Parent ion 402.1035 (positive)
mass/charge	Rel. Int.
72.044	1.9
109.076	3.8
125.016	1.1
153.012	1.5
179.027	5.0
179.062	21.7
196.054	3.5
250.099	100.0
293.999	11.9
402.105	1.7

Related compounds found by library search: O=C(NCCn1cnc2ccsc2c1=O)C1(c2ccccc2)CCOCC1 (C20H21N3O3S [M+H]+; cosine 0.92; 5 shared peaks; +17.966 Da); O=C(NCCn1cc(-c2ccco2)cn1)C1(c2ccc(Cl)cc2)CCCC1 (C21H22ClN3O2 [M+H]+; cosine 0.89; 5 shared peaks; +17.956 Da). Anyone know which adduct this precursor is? [M+H]+. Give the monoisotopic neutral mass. 401.0965. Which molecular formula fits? C20H20ClN3O2S. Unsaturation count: 12. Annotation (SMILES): O=C(NCCn1cnc2ccsc2c1=O)C1(c2ccc(Cl)cc2)CCCC1. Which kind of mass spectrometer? Orbitrap ID-X. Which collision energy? NCE 30.
